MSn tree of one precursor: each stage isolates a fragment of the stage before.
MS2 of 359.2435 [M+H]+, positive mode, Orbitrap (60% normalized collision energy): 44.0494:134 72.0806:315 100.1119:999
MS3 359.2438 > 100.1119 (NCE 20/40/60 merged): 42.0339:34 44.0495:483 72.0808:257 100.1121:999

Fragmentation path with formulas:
C20H31N4O2+ -(C14H17N3O2)-> C6H14N+
1. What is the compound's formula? C20H30N4O2
2. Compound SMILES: CCCCc1nc2cc(C=CC(=O)NO)ccc2n1CCN(CC)CC
3. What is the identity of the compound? Pracinostat
